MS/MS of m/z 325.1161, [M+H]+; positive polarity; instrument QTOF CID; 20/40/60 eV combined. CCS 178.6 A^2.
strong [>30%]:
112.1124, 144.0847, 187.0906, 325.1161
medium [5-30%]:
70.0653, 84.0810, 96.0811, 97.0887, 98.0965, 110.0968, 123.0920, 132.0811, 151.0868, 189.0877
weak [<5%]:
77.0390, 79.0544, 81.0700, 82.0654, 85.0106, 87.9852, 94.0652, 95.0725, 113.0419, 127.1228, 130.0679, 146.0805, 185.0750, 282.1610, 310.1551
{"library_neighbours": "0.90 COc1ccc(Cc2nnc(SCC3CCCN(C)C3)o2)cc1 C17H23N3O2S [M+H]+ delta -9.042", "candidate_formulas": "C17H19F2O2P (-0.8 ppm), C11H18F6N2S (-2.1 ppm), C14H20N4OS2 (+3.0 ppm), C9H18FN6O4P (-7.1 ppm), C11H21F4O4P (-7.8 ppm); 64 CHNOPSFCl formulas within 10 ppm", "formula": "C14H20N4OS2", "fragments": "144.0847 C7H14NS+; 112.1124 C7H14N+; 110.0968 C7H12N+", "groups": "tertiary amine, thioether, piperidine, thiazole", "smiles": "Cc1nc(C)c(-c2nnc(SCC3CCCN(C)C3)o2)s1"}
